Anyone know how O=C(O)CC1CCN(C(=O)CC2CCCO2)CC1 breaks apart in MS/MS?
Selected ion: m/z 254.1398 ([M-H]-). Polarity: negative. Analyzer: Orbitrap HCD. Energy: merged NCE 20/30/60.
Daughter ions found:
- +++ (>30%): 254.1398,142.0871
- ++ (5-30%): 180.1393,210.1498
- + (<5%): 81.0344,41.9983,128.0718
